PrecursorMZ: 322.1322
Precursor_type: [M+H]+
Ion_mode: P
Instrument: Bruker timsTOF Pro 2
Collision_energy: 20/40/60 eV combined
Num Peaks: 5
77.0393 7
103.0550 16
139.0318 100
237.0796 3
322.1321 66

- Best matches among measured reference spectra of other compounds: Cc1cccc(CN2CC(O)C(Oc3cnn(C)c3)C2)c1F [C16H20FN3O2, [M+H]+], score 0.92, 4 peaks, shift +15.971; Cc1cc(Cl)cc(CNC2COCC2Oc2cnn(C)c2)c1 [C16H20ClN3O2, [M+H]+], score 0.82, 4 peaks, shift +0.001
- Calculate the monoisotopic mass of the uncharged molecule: 321.1244
- Candidate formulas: C9H19F4N5OS (+0.9 ppm), C16H20ClN3O2 (+1.6 ppm), C14H24FNO2S2 (+5.2 ppm); 45 CHNOPSFCl formulas within 10 ppm
- Write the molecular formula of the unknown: C16H20ClN3O2
- What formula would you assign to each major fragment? 139.0318 C8H8Cl+; 103.0550 C8H7+; 77.0393 C6H5+
- Proper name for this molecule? (3R,4R)-1-[(2-chloro-6-methylphenyl)methyl]-4-[(1-methyl-1H-pyrazol-4-yl)oxy]pyrrolidin-3-ol
- Structure, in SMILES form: Cc1cccc(Cl)c1CN1CC(O)C(Oc2cnn(C)c2)C1
